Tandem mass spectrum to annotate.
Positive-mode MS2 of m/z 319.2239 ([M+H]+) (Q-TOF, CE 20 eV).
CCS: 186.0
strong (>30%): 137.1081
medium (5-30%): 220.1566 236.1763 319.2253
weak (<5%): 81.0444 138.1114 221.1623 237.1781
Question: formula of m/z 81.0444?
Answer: C4H5N2+
Question: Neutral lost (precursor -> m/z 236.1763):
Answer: C3H5N3
Question: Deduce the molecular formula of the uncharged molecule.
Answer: C16H26N6O
Question: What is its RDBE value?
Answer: 7
Question: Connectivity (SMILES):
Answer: COC1CC(c2nncn2C)N(Cc2cnn(CC(C)C)c2)C1
